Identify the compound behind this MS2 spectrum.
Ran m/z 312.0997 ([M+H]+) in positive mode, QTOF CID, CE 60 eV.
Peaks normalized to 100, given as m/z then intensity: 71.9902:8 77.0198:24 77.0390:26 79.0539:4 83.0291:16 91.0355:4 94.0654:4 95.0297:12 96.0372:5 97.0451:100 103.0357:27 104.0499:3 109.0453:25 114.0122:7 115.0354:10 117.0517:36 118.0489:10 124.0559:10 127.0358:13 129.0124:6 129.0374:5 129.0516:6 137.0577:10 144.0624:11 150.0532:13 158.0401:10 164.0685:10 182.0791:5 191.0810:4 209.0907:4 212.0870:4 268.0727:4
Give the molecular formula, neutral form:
C11H16F3N3O2S
Write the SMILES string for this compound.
C1CN(c2nnc(COC)s2)CCC1(CO)C(F)(F)F
